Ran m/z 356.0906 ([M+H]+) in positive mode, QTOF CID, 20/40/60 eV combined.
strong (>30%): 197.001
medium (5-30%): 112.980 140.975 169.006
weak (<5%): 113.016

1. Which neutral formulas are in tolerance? C17H22ClNOS2 (+0.5 ppm), C17H14ClN5O2 (-0.8 ppm), C16H18ClNO6 (+3.0 ppm); 107 CHNOPSFCl formulas within 10 ppm
2. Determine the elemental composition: C16H18ClNO6
3. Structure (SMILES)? O=C(O)CN(C(=O)c1cc(Cl)c2c(c1)OCCO2)C1CCOCC1
